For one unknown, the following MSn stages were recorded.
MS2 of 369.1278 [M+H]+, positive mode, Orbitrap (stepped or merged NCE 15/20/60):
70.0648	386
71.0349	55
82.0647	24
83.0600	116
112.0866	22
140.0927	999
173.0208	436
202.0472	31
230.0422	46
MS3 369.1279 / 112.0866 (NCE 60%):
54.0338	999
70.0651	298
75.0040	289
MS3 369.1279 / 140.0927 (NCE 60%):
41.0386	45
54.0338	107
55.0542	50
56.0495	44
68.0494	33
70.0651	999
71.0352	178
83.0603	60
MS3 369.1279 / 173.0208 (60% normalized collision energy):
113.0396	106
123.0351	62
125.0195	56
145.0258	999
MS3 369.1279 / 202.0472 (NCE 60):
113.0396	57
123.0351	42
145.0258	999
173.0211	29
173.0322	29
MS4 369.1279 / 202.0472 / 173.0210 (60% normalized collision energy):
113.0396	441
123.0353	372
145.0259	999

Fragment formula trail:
C15H16F3N6O2+, minus C10H6F3NO2 gives C5H10N5+
C15H16F3N6O2+, minus C7H12N6O gives C8H4F3O+
C15H16F3N6O2+, minus C6H9N5O gives C9H7F3NO+, minus CH3N gives C8H4F3O+
1. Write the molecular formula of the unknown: C15H15F3N6O2
2. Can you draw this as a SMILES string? O=C(NCC(=O)N1CCCC1c1nn[nH]n1)c1ccc(C(F)(F)F)cc1
